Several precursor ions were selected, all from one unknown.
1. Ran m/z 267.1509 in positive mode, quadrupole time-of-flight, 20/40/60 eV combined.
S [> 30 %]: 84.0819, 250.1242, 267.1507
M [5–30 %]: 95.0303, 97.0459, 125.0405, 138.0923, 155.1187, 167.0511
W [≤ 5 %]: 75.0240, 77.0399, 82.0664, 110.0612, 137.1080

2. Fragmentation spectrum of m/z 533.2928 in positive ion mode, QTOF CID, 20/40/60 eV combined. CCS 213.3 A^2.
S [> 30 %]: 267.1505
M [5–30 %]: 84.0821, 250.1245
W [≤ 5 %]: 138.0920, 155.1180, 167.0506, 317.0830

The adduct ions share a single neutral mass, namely 266.1436 from 267.1509 as [M+H]+, 266.1428 from 533.2928 as [2M+H]+.
1. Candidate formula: C14H19FN2O2
2. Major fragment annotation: from the [2M+H]+ precursor, 267.1505 C14H20FN2O2+, 84.0821 C5H10N+
3. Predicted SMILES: NC1CCCN(C(=O)CCOc2ccccc2F)C1
4. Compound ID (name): 1-(3-aminopiperidin-1-yl)-3-(2-fluorophenoxy)propan-1-one
